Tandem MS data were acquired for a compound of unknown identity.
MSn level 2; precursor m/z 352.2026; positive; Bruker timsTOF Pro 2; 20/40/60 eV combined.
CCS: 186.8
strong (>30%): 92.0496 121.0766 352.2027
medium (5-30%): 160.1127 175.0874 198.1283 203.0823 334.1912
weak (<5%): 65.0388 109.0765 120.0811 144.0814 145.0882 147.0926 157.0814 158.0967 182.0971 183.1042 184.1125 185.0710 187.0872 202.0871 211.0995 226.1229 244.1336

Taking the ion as [M+H]+, the neutral mass is 352.2026 - 1.0073 = 351.1953 Da.
33 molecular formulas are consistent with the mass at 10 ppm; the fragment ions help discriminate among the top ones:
C14H25N9S -0.1 ppm, 91%
C21H25N3O2 +1.8 ppm, 99%
C16H26ClN7 +4.3 ppm, 94%
C14H22FN9O +6.2 ppm, 91%
m/z 334.1912 fits C21H24N3O+ from C21H25N3O2 but has no sub-formula in C16H26ClN7.
We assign C21H25N3O2, which fits the MS/MS peaks best (+1.8 ppm; RDBE = 11).
What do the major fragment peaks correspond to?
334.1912 C21H24N3O+, loss of water (H2O)
226.1229 C15H16NO+, loss of C6H10N2O
203.0823 C11H11N2O2+, loss of C10H15N
198.1283 C14H16N+, loss of C7H10N2O2
175.0874 C10H11N2O+, loss of C11H15NO
160.1127 C11H14N+, loss of C10H12N2O2
121.0766 C7H9N2+, loss of C14H17NO2
109.0765 C6H9N2+, loss of C15H17NO2
92.0496 C6H6N+, loss of C15H20N2O2
Formula C21H25N3O2 - structure Cc1cccc(C(C)C)c1NC(=O)C1CC(=O)N(Cc2ccccn2)C1.
